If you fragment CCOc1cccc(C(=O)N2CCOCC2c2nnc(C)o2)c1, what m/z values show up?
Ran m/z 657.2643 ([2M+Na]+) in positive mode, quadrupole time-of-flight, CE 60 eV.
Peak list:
{112.031 2 C9H4+, 113.071 4 C5H9N2O+, 141.054 13, 141.067 38, 158.092 5, 184.074 12 C10H11NNaO+, 340.127 100 C16H19N3NaO4+}
CCS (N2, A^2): 254.8
